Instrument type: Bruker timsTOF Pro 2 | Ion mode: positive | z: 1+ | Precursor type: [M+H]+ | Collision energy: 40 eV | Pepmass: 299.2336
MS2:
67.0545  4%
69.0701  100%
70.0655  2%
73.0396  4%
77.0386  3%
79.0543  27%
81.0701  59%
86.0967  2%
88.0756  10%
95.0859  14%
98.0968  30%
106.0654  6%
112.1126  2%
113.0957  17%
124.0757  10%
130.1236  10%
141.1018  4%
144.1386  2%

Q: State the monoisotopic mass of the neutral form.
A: 298.2256
Q: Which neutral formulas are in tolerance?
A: C16H30N2O3 (+2.3 ppm), C16H30F4 (-6.8 ppm), C9H27FN8O2 (+7.5 ppm), C11H28F2N6O (-9.9 ppm); 5 CHNOPSFCl formulas within 10 ppm
Q: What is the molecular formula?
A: C16H30N2O3
Q: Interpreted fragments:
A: 113.0957 C7H13O+, 98.0968 C6H12N+, 81.0701 C6H9+, 79.0543 C6H7+, 69.0701 C5H9+
Q: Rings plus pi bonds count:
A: 3
Q: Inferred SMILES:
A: CCOC1CC(CCNC(=O)NC2CC(C)OC(C)C2)C1
